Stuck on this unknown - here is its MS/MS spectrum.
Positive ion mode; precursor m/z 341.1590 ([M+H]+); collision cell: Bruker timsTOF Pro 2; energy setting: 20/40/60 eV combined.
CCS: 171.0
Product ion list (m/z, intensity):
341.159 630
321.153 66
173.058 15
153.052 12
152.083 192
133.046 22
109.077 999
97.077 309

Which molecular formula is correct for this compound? C16H19F3N4O
Assigned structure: Cc1c(CNC(=O)NC(C)c2cccc(C(F)(F)F)c2)cnn1C
